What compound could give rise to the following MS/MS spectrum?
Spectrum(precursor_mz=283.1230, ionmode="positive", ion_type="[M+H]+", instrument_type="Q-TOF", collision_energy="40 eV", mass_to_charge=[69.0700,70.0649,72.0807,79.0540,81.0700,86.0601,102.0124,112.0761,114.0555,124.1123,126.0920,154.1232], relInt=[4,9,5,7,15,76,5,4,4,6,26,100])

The [M+H]+ assignment implies a neutral mass of 283.1230 - 1.0073 = 282.1157 Da.
Got 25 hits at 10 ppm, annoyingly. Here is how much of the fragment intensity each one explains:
C12H18N4O2S +2.4 ppm, 100%
C9H16F2N4O4 +6.2 ppm, 100%
C14H19ClN2O2 +7.9 ppm, 100%
C14H16F2N2O2 -8.0 ppm, 100%
The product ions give C12H18N4O2S and C9H16F2N4O4 the same support; formula: C12H18N4O2S (+2.4 ppm, RDBE 6).
Which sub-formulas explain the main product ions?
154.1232 C9H16NO+, loss of C3H3N3OS
126.0920 C7H12NO+, loss of C5H7N3OS
124.1123 C8H14N+, loss of C4H5N3O2S
86.0601 C4H8NO+, loss of C8H11N3OS
81.0700 C6H9+, loss of C6H10N4O2S
79.0540 C6H7+, loss of C6H12N4O2S
70.0649 C4H8N+, loss of C8H11N3O2S
Structural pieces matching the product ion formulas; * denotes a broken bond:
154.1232 *CN1CCOC(C2CCC2)C1
86.0601 *C1CN(*)CCO1
81.0700 *CC(*)C1CCC1
79.0540 *CC(*)C1CCC1
Pretty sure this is n1csc(NC(=O)CN2CCOC(C3CCC3)C2)n1 - formula checks out as C12H18N4O2S.
